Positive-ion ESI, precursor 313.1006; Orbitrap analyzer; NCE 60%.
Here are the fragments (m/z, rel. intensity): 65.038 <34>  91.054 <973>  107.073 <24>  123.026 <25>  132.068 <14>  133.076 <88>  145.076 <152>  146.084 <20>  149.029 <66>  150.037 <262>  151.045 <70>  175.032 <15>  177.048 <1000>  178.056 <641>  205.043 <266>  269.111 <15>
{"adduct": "[M+H]+", "neutral_mass": "312.0932", "precursor_ion": "C17H17N2O2S+", "fragments": "178.056 C9H10N2S+; 177.048 C9H9N2S+; 91.054 C7H7+", "diagnostic_ions": "91.054 = benzyl/tropylium", "formula": "C17H16N2O2S", "rdbe": "11", "groups": "ester, aniline nitrogen, benzene ring, pyridine, thiophene", "smiles": "Cc1cc(C)c2c(N)c(C(=O)OCc3ccccc3)sc2n1", "name": "benzyl 3-amino-4,6-dimethylthieno[2,3-b]pyridine-2-carboxylate"}
